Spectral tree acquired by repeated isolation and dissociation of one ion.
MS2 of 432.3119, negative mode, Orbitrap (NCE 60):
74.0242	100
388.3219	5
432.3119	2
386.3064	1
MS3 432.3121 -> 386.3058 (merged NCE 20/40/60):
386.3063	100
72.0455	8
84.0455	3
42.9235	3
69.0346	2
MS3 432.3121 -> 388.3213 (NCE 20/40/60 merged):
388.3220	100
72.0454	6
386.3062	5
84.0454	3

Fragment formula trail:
C26H42NO4- -(CH2O2)-> C25H40NO2-
C26H42NO4- -(CO2)-> C25H42NO2-
Question: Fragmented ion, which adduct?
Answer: [M-H]-
Question: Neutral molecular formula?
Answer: C26H43NO4
Question: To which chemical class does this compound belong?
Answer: Lipids and lipid-like molecules / Steroids and steroid derivatives
Question: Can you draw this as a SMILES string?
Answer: CC(CCC(=O)NCC(=O)O)C1CCC2C3CCC4CC(O)CCC4(C)C3CCC12C
Question: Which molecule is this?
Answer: Glycolithocholic acid
